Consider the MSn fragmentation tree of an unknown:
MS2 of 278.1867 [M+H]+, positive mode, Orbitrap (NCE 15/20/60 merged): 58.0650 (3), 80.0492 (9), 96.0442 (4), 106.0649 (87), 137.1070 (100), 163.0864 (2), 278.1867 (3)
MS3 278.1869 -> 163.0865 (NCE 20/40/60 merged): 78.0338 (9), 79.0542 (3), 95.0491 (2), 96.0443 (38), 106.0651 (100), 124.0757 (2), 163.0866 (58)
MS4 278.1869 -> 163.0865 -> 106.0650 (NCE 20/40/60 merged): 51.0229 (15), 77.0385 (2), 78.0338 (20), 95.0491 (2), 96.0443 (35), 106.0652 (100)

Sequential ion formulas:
C15H24N3O2+ -(C6H13NO)-> C9H11N2O+ -(C2H3NO)-> C7H8N+
1. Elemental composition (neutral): C15H23N3O2
2. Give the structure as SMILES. CC(c1ccccn1)N(C)C(=O)NCC1CCOCC1
